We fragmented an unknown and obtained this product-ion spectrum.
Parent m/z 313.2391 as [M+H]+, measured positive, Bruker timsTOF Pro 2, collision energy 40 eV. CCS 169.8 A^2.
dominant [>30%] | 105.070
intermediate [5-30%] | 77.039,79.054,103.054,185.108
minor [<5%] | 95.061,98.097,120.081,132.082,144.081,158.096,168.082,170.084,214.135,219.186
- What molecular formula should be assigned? C19H28N4
- Candidate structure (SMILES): Cc1n[nH]cc1CNCc1cccc(CN2CCC(C)CC2)c1
